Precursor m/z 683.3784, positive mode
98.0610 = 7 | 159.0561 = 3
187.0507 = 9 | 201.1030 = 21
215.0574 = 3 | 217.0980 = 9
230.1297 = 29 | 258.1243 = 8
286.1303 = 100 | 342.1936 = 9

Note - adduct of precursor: [2M+H]+. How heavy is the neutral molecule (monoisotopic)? 341.1852. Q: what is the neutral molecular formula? C18H23N5O2. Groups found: amide, benzene ring, pyrrolidine. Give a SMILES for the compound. CC(C)(C)n1cc(C(=O)Nc2ccc(C(=O)N3CCCC3)cc2)nn1. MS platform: Bruker timsTOF Pro 2. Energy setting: 60 eV. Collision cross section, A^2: 277.8.
